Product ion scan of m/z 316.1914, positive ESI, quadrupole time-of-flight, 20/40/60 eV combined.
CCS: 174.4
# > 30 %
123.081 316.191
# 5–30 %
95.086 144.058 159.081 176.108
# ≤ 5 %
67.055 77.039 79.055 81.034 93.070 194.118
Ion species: [M+H]+. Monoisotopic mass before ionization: 315.1834. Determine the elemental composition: C19H25NO3. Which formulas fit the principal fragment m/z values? 194.118 C11H16NO2+; 176.108 C11H14NO+; 159.081 C11H11O+; 144.058 C10H8O+; 123.081 C8H11O+; 95.086 C7H11+; 79.055 C6H7+; 67.055 C5H7+. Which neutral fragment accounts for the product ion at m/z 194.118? C8H10O. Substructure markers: 77.039 = phenyl. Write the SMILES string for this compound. COc1cccc(C2CC(O)CN2C(=O)C=C2CCCCC2)c1.
